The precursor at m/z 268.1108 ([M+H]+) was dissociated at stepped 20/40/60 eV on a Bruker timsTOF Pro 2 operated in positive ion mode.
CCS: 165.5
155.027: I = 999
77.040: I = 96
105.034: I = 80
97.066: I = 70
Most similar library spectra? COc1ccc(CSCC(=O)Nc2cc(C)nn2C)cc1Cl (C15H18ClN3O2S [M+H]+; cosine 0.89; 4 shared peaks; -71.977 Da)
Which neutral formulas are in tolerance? C11H19ClFNO3 (-0.8 ppm), C9H15F2N3O4 (+1.7 ppm), C14H18ClNO2 (+3.4 ppm), C12H14F5N (-4.2 ppm); 21 CHNOPSFCl formulas within 10 ppm
What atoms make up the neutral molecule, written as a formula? C14H18ClNO2
Which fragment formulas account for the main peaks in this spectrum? 155.027 C8H8ClO+; 105.034 C7H5O+; 77.040 C6H5+
What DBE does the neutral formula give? 6
2D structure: COc1ccc(CNC(=O)C2CC2(C)C)cc1Cl
Name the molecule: (1S)-N-[(3-chloro-4-methoxyphenyl)methyl]-2,2-dimethylcyclopropane-1-carboxamide
